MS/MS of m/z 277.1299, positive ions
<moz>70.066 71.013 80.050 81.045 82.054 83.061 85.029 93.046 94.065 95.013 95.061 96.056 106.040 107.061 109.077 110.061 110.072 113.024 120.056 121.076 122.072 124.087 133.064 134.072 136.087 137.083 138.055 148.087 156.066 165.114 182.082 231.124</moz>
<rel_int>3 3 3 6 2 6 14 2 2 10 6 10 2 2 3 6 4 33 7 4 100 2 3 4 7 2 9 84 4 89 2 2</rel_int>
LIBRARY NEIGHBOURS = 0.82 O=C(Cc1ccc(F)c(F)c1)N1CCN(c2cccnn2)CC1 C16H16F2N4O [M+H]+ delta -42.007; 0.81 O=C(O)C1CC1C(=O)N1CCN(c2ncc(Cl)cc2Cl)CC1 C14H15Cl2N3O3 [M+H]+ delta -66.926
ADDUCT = [M+H]+
FORMULA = C13H16N4O3
FRAGMENTS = 165.114 C8H13N4+; 148.087 C8H10N3+; 122.072 C6H8N3+; 113.024 C5H5O3+; 85.029 C4H5O2+
GROUPS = carboxylic acid; amide; piperazine
SMILES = O=C(O)C1CC1C(=O)N1CCN(c2cccnn2)CC1
NAME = 2-[4-(pyridazin-3-yl)piperazine-1-carbonyl]cyclopropane-1-carboxylic acid
INSTRUMENT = Bruker timsTOF Pro 2
COLLISION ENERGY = 40 eV
CCS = 154.6
